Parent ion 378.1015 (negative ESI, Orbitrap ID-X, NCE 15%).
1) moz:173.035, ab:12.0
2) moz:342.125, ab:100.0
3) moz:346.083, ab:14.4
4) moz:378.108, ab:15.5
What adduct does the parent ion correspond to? [M+Cl]-
Top-ranked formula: C21H17N3O2
Which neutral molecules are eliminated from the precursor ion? ClH (hydrogen chloride) to 342.125
Substructure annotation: imide, nitrile, benzene ring, indole
Putative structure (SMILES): N#Cc1ccc2[nH]cc(CCCCN3C(=O)c4ccccc4C3=O)c2c1
